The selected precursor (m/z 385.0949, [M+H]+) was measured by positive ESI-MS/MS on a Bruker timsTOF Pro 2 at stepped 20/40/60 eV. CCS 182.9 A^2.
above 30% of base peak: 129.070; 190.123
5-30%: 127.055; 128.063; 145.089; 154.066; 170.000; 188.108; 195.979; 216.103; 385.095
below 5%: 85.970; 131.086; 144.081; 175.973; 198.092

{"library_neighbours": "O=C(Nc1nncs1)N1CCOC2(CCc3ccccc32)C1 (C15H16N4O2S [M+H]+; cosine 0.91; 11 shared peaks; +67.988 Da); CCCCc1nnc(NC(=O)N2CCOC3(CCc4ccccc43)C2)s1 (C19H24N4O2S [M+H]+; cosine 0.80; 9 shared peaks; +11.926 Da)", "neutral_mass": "384.0868", "candidate_formulas": "C16H15F3N4O2S (+2.2 ppm), C10H20N6O6S2 (-2.5 ppm), C17H24Cl2F2OS (-4.4 ppm); 182 CHNOPSFCl formulas within 10 ppm", "formula": "C16H15F3N4O2S", "precursor_ion": "C16H16F3N4O2S+", "smiles": "O=C(Nc1nnc(C(F)(F)F)s1)N1CCOC2(CCc3ccccc32)C1", "name": "N-[5-(trifluoromethyl)-1,3,4-thiadiazol-2-yl]-2,3-dihydrospiro[indene-1,2'-morpholine]-4'-carboxamide"}
